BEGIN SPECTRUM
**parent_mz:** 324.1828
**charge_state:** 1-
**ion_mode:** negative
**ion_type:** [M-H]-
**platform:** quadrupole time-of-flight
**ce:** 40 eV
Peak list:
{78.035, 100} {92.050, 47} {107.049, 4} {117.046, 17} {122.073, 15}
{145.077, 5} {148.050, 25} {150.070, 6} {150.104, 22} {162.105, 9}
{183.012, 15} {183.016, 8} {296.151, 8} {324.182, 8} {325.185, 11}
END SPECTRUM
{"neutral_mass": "325.1903", "fragments": "148.050 C7H6N3O-, 92.050 C6H6N-, 78.035 C5H4N-", "formula": "C18H23N5O", "rdbe": "10", "smiles": "Cn1nc(C2CCC2)cc1NC(=O)N(Cc1cccnc1)C1CC1", "name": "3-(3-cyclobutyl-1-methyl-1H-pyrazol-5-yl)-1-cyclopropyl-1-[(pyridin-3-yl)methyl]urea"}
